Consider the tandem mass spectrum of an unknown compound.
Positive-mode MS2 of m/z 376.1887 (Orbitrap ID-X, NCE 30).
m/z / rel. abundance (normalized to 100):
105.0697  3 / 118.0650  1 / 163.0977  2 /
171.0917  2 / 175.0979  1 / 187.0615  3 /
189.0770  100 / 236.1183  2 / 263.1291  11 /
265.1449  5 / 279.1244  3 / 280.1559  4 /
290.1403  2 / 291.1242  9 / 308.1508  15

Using [M+H]+, the arithmetic 376.1887 - 1.0073 gives 375.1814 Da for M.
37 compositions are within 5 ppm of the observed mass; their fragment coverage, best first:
C20H21N7O +1.8 ppm, 100%
C17H30FN3OS2 0.0 ppm, 96%
C14H26ClF4N5 +0.4 ppm, 85%
With C20H21N7O, the peak at m/z 163.0977 becomes C8H11N4+; with C17H30FN3OS2 it stays unassigned.
Most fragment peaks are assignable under C20H21N7O, so it is kept (+1.8 ppm, RDBE 14).
Sub-formulas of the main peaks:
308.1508 C17H18N5O+, loss of C3H4N2
291.1242 C17H15N4O+, loss of C3H7N3
280.1559 C16H18N5+, loss of C4H4N2O
189.0770 C9H9N4O+, loss of C11H13N3
Substructure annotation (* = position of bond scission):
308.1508 *Cc1cccc(CNC(=O)c2cn(C)nc2-c2cnn(C)c2)c1
189.0770 *C(=O)c1cn(C)nc1-c1cnn(C)c1
Output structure Cn1cc(-c2nn(C)cc2C(=O)NCc2cccc(Cn3cccn3)c2)cn1, formula C20H21N7O.
Isomeric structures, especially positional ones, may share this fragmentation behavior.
